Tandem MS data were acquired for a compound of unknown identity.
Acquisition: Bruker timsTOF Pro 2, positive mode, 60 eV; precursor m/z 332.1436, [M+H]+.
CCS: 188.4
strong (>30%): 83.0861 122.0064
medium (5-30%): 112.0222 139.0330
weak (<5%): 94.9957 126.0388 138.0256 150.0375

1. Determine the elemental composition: C17H21N3O2S
2. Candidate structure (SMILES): Cc1cscc1-c1noc(C2CN(C(=O)C3CCCCC3)C2)n1
